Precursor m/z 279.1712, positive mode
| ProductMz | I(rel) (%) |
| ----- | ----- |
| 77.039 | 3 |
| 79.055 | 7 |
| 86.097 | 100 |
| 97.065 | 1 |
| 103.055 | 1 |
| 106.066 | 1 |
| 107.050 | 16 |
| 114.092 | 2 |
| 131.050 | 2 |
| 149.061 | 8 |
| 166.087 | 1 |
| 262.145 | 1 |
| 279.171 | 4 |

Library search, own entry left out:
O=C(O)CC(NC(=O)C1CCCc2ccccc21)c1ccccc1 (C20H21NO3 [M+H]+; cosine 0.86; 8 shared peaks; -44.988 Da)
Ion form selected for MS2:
[M+H]+
Possible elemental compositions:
C15H22N2O3 (+3.2 ppm), C14H27ClO3 (-3.4 ppm), C15H25ClF2 (+9.5 ppm); 14 CHNOPSFCl formulas within 10 ppm
What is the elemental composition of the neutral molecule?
C15H22N2O3
Assigned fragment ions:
149.061 C9H9O2+, 86.097 C5H12N+, 79.055 C6H7+
Any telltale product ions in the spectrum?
77.039 = phenyl
Structural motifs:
carboxylic acid; amide; primary amine; benzene ring
SMILES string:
OC(=O)CC(NC(=O)C(N)(CC)CC)c1ccccc1
What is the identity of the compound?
3-(2-amino-2-ethylbutanamido)-3-phenylpropanoic acid
Which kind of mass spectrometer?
Bruker timsTOF Pro 2
Collision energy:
20/40/60 eV combined
Collision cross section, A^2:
167.3
